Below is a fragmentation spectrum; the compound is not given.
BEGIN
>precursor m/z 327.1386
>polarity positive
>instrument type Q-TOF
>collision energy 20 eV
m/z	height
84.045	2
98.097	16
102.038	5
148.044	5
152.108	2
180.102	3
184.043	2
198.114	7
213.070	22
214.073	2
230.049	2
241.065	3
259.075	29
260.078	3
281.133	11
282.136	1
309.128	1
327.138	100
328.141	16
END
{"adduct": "[M+H]+", "precursor_ion": "C15H23N2O4S+", "formula": "C15H22N2O4S", "groups": "carboxylic acid, amide, lactam, thioether", "smiles": "C1CC(NC(=O)C2CC(=O)N(C3CCCC3)C2)(C(=O)O)CS1"}
